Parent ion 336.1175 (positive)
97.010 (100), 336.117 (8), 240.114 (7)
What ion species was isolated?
[M+H]+
Possible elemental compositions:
C15H20ClF2NO3 (+0.7 ppm), C16H15F6N (-1.9 ppm), C19H17N3OS (+3.0 ppm), C11H21N5O3S2 (+4.9 ppm); 33 CHNOPSFCl formulas within 5 ppm
From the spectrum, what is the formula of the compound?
C19H17N3OS
Precursor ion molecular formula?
C19H18N3OS+
Identify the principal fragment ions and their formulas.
240.114 C14H14N3O+, 97.010 C5H5S+
Loss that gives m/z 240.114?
C5H4S
Anyone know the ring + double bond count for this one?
13
Which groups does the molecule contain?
lactam; benzene ring; thiophene; pyrimidine
Which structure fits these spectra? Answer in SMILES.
Cc1nc(-c2ccccc2)nc2c1CCC(=O)N2Cc1cccs1
Identify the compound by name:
4-METHYL-2-PHENYL-8-[(THIOPHEN-2-YL)METHYL]-5H,6H,7H,8H-PYRIDO[2,3-D]PYRIMIDIN-7-ONE
MS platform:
Orbitrap ID-X
Collision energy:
NCE 45%
